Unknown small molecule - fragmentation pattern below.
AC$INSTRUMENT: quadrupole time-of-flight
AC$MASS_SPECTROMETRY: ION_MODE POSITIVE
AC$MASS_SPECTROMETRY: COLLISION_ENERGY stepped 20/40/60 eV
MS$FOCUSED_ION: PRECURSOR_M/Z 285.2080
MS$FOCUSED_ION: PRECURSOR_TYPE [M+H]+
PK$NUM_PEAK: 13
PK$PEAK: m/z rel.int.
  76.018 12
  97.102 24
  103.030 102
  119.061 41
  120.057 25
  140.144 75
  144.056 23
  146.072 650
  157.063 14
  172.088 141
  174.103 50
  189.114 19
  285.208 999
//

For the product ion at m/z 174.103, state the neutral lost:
C7H13N
Composition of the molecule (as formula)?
C17H24N4
Unsaturation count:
8
Detected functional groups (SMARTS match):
tertiary amine, aniline nitrogen, nitrile, pyridine, piperazine
Annotated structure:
N#Cc1ccnc(N2CCN(CC3CCCCC3)CC2)c1
